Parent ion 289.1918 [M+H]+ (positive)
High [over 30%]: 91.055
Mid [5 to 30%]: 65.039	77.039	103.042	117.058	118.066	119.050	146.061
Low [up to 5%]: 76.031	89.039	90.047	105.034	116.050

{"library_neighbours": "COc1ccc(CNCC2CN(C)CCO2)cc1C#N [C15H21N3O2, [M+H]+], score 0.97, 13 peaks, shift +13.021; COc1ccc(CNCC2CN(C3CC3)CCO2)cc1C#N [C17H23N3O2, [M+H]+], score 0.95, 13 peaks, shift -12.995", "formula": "C17H24N2O2", "fragments": "146.061 C9H8NO+; 117.058 C8H7N+; 103.042 C7H5N+; 91.055 C7H7+; 77.039 C6H5+", "smiles": "COc1ccc(CNCC2CCOC2C(C)C)cc1C#N", "instrument": "Bruker timsTOF Pro 2", "collision_energy": "60 eV", "ccs": "175.9"}
